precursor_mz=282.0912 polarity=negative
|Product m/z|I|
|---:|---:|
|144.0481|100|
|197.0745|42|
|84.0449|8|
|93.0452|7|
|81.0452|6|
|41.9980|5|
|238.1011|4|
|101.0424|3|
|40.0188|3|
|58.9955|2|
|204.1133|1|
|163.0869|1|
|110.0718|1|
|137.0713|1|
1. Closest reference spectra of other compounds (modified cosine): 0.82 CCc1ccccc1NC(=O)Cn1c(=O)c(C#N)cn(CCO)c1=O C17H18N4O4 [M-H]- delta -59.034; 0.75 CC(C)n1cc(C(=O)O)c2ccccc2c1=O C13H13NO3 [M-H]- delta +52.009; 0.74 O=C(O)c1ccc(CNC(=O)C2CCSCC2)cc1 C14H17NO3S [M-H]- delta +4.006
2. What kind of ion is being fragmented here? [M-H]-
3. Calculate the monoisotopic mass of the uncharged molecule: 283.0991
4. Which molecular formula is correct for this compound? C12H17N3O3S
5. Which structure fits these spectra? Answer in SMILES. O=C(O)c1cc(CCNC(=O)C2CCSCC2)[nH]n1
6. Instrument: Orbitrap ID-X
7. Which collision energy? NCE 30%
